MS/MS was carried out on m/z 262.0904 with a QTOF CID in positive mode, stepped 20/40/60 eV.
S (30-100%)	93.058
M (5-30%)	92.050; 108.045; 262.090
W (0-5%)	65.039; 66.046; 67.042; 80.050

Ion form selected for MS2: [M+H]+. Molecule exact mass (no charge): 261.0823. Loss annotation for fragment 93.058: C8H9O2S. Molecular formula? C14H15NO2S. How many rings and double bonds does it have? 8. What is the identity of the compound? 4-[(3,4-dimethylbenzenesulfonyl)methyl]pyridine. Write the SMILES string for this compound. Cc1ccc(S(=O)(=O)Cc2ccncc2)cc1C.
